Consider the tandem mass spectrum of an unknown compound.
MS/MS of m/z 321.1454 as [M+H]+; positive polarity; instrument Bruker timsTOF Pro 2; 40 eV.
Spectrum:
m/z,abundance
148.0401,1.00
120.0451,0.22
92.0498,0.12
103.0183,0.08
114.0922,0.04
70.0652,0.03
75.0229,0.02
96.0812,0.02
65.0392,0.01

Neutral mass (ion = [M+H]+): 321.1454 - 1.0073 = 320.1381 Da.
My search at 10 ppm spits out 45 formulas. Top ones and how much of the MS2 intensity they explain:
C16H20N2O5 +2.8 ppm, 100%
C14H17FN6O2 -4.9 ppm, 100%
C15H21N4O2P -6.5 ppm, 100%
C16H21ClN4O -7.1 ppm, 100%
Parsimony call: C16H20N2O5 (+2.8 ppm, RDBE 8) beats C14H17FN6O2, which covers the fragments equally but needs more heteroatom kinds.
Product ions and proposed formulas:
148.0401 C8H6NO2+, loss of C8H15NO3
120.0451 C7H6NO+, loss of C9H15NO4
114.0922 C6H12NO+, loss of C10H9NO4
103.0183 C7H3O+, loss of C9H18N2O4
92.0498 C6H6N+, loss of C10H15NO5
Which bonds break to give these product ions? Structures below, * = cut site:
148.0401 *C(=O)c1cccc(C(N)=O)c1
120.0451 *c1cccc(C(N)=O)c1
114.0922 *CN(*)CC1CCCO1
So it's C(C1CCCO1)N(CCC(=O)O)C(=O)c1cccc(C(N)=O)c1, which fits C16H20N2O5.
The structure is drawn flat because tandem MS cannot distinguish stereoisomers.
